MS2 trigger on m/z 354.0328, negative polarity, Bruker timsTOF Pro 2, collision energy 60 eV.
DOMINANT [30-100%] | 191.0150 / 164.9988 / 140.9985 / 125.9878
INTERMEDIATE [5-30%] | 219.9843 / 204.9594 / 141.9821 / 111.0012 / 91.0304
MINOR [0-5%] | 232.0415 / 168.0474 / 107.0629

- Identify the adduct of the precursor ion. [M-H]-
- Formula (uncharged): C14H14ClN3O4S
- Predicted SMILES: COc1ccc(S(=O)(=O)Nc2cccc(NC(N)=O)c2)cc1Cl
- Name: [3-(3-chloro-4-methoxybenzenesulfonamido)phenyl]urea
